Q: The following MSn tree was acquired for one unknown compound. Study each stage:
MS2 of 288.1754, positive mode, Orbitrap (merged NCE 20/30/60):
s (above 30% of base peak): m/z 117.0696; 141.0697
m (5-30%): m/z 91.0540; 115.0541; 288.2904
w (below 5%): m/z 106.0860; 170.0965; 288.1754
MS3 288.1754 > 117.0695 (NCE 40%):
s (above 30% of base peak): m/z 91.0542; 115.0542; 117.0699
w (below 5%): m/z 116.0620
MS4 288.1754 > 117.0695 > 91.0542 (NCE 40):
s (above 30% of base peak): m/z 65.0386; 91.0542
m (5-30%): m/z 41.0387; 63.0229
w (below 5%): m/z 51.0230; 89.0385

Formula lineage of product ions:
C21H22N+ -(C12H13N)-> C9H9+ -(C2H2)-> C7H7+
adduct	[M+H]+
formula	C21H21N
name	Naftifine
smiles	CN(CC=Cc1ccccc1)Cc1cccc2ccccc12
